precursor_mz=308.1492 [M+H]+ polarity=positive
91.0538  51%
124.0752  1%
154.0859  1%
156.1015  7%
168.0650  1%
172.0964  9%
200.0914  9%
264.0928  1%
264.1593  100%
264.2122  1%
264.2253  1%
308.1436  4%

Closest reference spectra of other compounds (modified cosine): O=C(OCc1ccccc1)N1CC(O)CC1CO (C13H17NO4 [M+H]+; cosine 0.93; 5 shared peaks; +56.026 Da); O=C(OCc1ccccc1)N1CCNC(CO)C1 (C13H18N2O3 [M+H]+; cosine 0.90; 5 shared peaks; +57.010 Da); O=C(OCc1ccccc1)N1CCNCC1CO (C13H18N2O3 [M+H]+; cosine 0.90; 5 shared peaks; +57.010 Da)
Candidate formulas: C16H21NO5 (-0.2 ppm), C10H22N5O4P (+3.2 ppm), C13H22FNO6 (-3.9 ppm), C9H18F5N5O (-4.0 ppm); 13 CHNOPSFCl formulas within 5 ppm
Formula: C16H21NO5
Fingerprint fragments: 91.0538 = benzyl/tropylium
Which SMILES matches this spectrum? COC(=O)C1CCC(CO)N(C(=O)OCc2ccccc2)C1
Which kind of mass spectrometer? Orbitrap ID-X
Collision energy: NCE 15%
